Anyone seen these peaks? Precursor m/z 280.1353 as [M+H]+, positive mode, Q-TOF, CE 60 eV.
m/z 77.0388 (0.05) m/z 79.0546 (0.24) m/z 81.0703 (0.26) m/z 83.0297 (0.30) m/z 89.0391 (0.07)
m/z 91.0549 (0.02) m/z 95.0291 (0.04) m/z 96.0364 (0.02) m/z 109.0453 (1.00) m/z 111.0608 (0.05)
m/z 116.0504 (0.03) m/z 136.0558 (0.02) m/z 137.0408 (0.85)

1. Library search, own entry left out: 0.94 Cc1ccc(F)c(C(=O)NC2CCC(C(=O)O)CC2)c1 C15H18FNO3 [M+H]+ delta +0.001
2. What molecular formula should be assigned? C15H18FNO3
3. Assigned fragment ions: 137.0408 C8H6FO+; 111.0608 C7H8F+; 109.0453 C7H6F+; 95.0291 C6H4F+; 89.0391 C7H5+; 81.0703 C6H9+; 79.0546 C6H7+; 77.0388 C6H5+
4. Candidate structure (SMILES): Cc1ccc(C(=O)NC2CCC(C(=O)O)CC2)c(F)c1
